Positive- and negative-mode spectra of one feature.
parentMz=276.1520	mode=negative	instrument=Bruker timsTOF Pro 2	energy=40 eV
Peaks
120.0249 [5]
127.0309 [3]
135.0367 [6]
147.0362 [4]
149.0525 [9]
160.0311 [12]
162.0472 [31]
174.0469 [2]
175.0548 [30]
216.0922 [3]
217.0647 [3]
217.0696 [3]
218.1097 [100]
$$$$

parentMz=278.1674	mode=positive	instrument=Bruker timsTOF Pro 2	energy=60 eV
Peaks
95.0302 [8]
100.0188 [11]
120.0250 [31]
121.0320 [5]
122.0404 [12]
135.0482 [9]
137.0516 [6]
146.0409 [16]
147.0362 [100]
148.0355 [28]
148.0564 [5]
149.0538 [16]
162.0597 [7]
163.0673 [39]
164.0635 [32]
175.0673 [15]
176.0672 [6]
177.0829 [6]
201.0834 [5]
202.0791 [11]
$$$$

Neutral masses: 277.1593 from 276.1520 as [M-H]-; 277.1601 from 278.1674 as [M+H]+.
- Formula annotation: C15H20FN3O
- Peak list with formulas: from the [M-H]- precursor, 218.1097 C12H13FN3-; 162.0472 C8H5FN3-; 160.0311 C8H3FN3-; 149.0525 C8H6FN2-; 147.0362 C8H4FN2-
- Predicted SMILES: CC(C)C(Nc1ncnc2ccc(F)cc12)C(C)(C)O
